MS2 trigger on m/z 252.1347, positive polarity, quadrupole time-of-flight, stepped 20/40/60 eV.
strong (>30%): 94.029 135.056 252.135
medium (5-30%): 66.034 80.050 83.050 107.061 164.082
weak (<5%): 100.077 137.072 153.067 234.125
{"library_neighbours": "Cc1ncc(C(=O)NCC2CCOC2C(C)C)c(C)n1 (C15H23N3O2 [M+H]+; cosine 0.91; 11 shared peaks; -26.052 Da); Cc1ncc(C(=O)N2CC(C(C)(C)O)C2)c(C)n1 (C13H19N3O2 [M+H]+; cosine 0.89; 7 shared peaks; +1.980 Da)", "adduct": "[M+H]+", "formula": "C12H17N3O3", "neutral_losses": "H2O (water) to 234.125", "smiles": "Cc1ncc(C(=O)NCC2(O)CCOC2)c(C)n1", "name": "N-[(3-hydroxyoxolan-3-yl)methyl]-2,4-dimethylpyrimidine-5-carboxamide"}
